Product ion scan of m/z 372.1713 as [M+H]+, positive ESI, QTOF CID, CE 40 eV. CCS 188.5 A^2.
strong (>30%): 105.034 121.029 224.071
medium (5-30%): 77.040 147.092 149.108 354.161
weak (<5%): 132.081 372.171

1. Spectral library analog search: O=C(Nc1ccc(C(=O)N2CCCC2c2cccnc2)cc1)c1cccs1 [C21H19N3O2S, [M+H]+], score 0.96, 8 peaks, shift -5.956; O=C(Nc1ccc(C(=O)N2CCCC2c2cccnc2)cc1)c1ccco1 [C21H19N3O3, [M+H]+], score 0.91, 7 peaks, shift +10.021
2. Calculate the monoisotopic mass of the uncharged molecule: 371.1634
3. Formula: C23H21N3O2
4. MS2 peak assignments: 354.161 C23H20N3O+; 224.071 C14H10NO2+; 149.108 C9H13N2+; 105.034 C7H5O+; 77.040 C6H5+
5. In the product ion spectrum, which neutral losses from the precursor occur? H2O (water) to 354.161
6. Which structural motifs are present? amide; benzene ring; pyridine; pyrrolidine
7. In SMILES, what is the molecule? c1(C(=O)N2CCCC2c2cccnc2)ccc(NC(=O)c2ccccc2)cc1
